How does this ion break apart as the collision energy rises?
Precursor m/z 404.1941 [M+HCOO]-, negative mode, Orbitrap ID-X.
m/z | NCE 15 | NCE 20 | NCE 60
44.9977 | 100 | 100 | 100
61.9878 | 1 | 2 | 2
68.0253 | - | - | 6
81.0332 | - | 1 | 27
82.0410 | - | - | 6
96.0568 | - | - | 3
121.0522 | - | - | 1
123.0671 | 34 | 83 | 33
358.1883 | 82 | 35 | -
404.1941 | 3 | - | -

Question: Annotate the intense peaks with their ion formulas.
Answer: 358.1883 C18H24N5O3-; 123.0671 C5H7N4-; 81.0332 C3H3N3-
Question: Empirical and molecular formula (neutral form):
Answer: C18H25N5O3
Question: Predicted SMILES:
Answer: COc1ccc(CC(C)CNC(=O)N2CCn3cnnc3C2)cc1OC
